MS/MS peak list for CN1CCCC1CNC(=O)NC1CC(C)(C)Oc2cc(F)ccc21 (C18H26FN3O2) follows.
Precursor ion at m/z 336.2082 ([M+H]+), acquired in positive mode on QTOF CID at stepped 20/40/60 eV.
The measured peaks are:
98.097/0.33 | 109.046/0.10 | 115.124/0.30 | 123.061/0.04 | 125.041/0.20 | 137.041/0.07 | 139.056/0.02 | 141.103/0.20 | 150.048/0.02 | 151.056/0.08 | 151.093/0.03 | 158.130/0.05 | 164.064/0.05 | 179.088/0.74 | 336.209/1.00
Collision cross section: 182.2
